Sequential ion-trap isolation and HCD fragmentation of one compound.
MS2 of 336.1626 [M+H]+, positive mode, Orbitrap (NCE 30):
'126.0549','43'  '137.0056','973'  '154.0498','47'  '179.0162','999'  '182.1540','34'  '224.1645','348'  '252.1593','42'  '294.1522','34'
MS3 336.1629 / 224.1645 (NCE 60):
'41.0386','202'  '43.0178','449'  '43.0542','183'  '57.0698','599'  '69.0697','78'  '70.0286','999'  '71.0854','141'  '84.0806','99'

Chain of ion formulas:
C18H26NO3S+, minus C5H4OS gives C13H22NO2+
Formula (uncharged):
C18H25NO3S
Proposed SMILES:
c1(C2C(C(C)=O)=C(O)C(=O)N2CC(CC)CCCC)cccs1
